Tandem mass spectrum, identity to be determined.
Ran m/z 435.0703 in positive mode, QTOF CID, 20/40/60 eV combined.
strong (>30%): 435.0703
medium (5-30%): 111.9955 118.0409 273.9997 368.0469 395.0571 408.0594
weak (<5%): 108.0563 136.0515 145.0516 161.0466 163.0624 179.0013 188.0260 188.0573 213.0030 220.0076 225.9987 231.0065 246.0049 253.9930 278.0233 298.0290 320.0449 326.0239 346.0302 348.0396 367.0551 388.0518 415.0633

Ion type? [M+H]+
For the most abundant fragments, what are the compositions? 395.0571 C17H9ClFN8O+, 346.0302 C15H7ClF2N5O+, 273.9997 C10H4ClF3N3O+, 253.9930 C10H3ClF2N3O+
Annotation, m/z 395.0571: C17H9ClFN8O+
Molecular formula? C17H10ClF3N8O
What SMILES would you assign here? c1(NC(=O)c2cnn(-c3ncccc3Cl)c2C(F)(F)F)ccc(-n2nccn2)nc1
